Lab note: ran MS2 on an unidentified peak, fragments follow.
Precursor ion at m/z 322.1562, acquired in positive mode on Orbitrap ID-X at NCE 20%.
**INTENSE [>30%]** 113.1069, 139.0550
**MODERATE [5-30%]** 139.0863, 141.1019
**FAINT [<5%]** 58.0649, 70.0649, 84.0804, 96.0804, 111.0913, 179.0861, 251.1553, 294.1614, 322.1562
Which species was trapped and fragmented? [M+H]+
Predicted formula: C16H20FN3O3
Give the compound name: 4-cyclopropyl-N-[(3-fluoro-5-methoxyphenyl)methyl]-3-oxopiperazine-1-carboxamide
SMILES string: COc1cc(F)cc(CNC(=O)N2CCN(C3CC3)C(=O)C2)c1
